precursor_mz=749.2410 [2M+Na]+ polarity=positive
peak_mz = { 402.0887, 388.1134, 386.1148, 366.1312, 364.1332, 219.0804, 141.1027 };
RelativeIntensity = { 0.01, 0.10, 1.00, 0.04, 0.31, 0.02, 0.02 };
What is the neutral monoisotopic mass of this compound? 363.1253
What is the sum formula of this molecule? C17H21N3O4S
Identify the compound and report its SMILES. CS(=O)(=O)NCC1CCCCN1C(=O)c1cc(-c2ccccc2)on1
Record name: N-{[1-(5-phenyl-1,2-oxazole-3-carbonyl)piperidin-2-yl]methyl}methanesulfonamide
MS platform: Bruker timsTOF Pro 2
Collision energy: 40 eV
Collision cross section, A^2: 267.8
